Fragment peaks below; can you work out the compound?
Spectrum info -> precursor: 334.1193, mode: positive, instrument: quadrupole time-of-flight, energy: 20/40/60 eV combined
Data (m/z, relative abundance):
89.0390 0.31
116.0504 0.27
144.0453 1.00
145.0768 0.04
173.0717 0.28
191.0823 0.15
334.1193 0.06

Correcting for [M+H]+, the parent compound comes out at 334.1193 - 1.0073 = 333.1120 Da.
Within 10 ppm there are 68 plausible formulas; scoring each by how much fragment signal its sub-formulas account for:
C16H16FN3O4 -1.4 ppm, 100%
C19H15N3O3 +2.0 ppm, 100%
C9H13F2N9O3 +3.2 ppm, 100%
C14H16ClN7O +4.6 ppm, 100%
C13H16N7O2P +5.1 ppm, 100%
Fragment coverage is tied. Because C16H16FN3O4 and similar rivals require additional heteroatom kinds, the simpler C19H15N3O3 is chosen (+2.0 ppm; RDBE 14).
With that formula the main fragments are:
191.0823 C10H11N2O2+, loss of C9H5NO
173.0717 C10H9N2O+, loss of C9H7NO2
145.0768 C9H9N2+, loss of C10H7NO3
144.0453 C9H6NO+, loss of C10H10N2O2
116.0504 C8H6N+, loss of C11H10N2O3
The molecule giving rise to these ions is c1c(C(=O)OCc2cc(=O)n3c(C)cccc3n2)[nH]c2ccccc12 (C19H15N3O3).
